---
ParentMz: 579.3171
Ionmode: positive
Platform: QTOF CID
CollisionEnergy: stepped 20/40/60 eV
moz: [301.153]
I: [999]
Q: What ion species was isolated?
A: [2M+Na]+
Q: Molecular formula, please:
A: C15H22N2O3
Q: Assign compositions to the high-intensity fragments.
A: 301.153 C15H22N2NaO3+
